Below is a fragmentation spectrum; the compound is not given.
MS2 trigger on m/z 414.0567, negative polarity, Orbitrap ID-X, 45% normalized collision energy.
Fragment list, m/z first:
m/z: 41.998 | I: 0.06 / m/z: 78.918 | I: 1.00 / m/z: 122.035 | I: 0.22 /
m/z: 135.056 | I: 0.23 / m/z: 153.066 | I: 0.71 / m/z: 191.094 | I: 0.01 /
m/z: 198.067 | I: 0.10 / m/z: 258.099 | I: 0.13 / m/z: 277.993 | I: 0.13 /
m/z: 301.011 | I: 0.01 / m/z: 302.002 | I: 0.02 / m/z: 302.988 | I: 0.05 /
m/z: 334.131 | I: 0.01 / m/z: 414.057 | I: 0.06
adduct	[M-H]-
neutral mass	415.0644
precursor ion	C18H17BrN5O2-
fragments	277.993 C11H9BrN3O-; 258.099 C12H12N5O2-; 198.067 C11H8N3O-; 135.056 C7H7N2O-; 122.035 C5H4N3O-; 78.918 Br-; 41.998 CNO-
diagnostic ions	78.918 = bromide, 41.998 = cyanate
formula	C18H18BrN5O2
rdbe	12
groups	amide, benzene ring, pyrazole, pyrimidine, aryl bromide
smiles	CCCc1cc(=O)nc(-n2nc(C)cc2NC(=O)c2ccccc2Br)[nH]1
